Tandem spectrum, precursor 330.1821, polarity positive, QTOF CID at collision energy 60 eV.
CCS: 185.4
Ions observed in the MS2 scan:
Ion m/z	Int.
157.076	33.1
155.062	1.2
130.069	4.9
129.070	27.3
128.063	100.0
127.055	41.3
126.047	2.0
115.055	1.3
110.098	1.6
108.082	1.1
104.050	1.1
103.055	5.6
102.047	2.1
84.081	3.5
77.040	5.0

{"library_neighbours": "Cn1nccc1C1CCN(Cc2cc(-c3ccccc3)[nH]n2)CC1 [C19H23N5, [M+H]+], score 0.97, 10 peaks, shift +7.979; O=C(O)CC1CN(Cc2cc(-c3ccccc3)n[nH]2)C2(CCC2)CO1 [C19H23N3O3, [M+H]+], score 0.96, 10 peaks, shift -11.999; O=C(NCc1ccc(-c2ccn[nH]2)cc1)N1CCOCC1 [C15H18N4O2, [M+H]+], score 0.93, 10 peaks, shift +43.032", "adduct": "[M+H]+", "candidate_formulas": "C10H25ClFN7O2 (+1.8 ppm), C18H23N3O3 (+2.7 ppm), C15H27N3O3S (-7.6 ppm); 35 CHNOPSFCl formulas within 10 ppm", "formula": "C18H23N3O3", "diagnostic_ions": "77.040 = phenyl", "smiles": "C1(C)(C)CN(Cc2cc(-c3ccccc3)n[nH]2)CC(CC(=O)O)O1", "name": "2-{6,6-dimethyl-4-[(3-phenyl-1H-pyrazol-5-yl)methyl]morpholin-2-yl}acetic acid"}
